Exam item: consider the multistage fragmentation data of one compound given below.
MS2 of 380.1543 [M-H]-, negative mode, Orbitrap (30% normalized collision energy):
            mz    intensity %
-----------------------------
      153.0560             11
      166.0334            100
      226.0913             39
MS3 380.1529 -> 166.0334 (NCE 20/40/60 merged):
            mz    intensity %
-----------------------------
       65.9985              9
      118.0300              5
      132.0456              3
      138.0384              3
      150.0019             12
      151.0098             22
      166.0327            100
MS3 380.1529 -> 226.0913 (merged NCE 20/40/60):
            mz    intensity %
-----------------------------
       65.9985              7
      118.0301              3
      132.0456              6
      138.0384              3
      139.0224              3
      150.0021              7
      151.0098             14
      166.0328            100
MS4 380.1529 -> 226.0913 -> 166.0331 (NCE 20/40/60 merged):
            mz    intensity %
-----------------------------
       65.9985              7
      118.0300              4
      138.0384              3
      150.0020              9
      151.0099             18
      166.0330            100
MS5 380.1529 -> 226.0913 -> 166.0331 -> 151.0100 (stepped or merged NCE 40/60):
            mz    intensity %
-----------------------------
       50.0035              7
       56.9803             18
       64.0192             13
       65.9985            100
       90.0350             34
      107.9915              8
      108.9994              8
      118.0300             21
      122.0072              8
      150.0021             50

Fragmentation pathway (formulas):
C19H26NO5S- -(C11H18O4)-> C8H8NOS-
C19H26NO5S- -(C8H10O3)-> C11H16NO2S- -(C3H8O)-> C8H8NOS- -(CH3)-> C7H5NOS-
- From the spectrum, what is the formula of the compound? C19H27NO5S
- Structure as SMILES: CC(C)OC(=O)c1c(NC(=O)C2CCCCC2C(=O)O)sc(C)c1CC
